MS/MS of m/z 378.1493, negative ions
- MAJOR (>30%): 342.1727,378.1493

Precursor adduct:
[M+Cl]-
Enter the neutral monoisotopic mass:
343.1808
Formulas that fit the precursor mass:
C21H21N5 (+0.6 ppm), C17H26FNO5 (+1.2 ppm), C18H30FNS2 (-1.4 ppm), C18H22FN5O (-2.7 ppm); 19 CHNOPSFCl formulas within 5 ppm
Chemical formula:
C18H22FN5O
What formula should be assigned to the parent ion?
C18H22ClFN5O-
What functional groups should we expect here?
urea, benzene ring, pyrrolidine, pyrimidine, aryl fluoride
Any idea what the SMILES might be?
Cc1ccc(NC(=O)Nc2c(C)nc(N3CCCC3)nc2C)cc1F
Instrument:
Orbitrap ID-X
Energy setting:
NCE 15%
